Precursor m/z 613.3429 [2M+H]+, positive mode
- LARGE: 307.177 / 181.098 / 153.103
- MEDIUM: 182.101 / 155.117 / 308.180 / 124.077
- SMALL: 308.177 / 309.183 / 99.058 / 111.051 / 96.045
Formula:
C15H22N4O3
Moieties:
lactam, urea, piperidine
Any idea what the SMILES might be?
CCc1onc(C)c1NC(=O)N1CCCC2C(=O)N(C)CC21
Instrument:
Bruker timsTOF Pro 2
Collision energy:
stepped 20/40/60 eV
Collision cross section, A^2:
244.4
